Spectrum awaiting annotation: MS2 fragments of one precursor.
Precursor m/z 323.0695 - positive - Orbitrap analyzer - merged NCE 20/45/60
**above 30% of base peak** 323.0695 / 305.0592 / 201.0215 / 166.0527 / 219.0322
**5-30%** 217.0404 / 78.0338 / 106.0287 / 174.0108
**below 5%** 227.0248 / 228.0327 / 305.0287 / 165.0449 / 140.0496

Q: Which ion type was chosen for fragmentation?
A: [M+H]+
Q: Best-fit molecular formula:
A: C17H11ClN4O
Q: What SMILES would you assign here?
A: O=C(Nc1cc(Cl)cc2c1[nH]c1cnccc12)c1cccnc1
